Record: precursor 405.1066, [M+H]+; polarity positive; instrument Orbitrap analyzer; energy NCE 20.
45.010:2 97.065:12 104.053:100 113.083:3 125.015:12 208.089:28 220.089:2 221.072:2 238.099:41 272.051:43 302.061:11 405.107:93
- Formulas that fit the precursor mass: C14H21Cl2F3N4O2 (-0.1 ppm), C17H25ClN2O3S2 (-0.5 ppm), C10H16F4N8O3S (-2.2 ppm), C20H15F3N2O4 (+2.3 ppm); 107 CHNOPSFCl formulas within 5 ppm
- Elemental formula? C17H25ClN2O3S2
- Putative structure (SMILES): O=S(=O)(Cc1ccccc1Cl)NCC1(N2CCSCC2)CCOCC1
